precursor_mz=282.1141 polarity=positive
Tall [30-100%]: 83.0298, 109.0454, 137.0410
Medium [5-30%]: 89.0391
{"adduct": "[M+H]+", "candidate_formulas": "C14H16FNO4 (+1.7 ppm), C8H20N5O2PS (-2.5 ppm), C9H17ClFN5O2 (+4.8 ppm), C14H19NO3S (-6.2 ppm), C12H13F2N5O (-7.1 ppm); 25 CHNOPSFCl formulas within 10 ppm", "formula": "C14H16FNO4", "diagnostic_ions": "109.0454 = fluorobenzyl", "smiles": "Cc1ccc(F)c(C(=O)N2CCOC(C)(C(=O)O)C2)c1", "name": "4-(2-fluoro-5-methylbenzoyl)-2-methylmorpholine-2-carboxylic acid", "instrument": "Bruker timsTOF Pro 2", "collision_energy": "60 eV", "ccs": "158.2"}
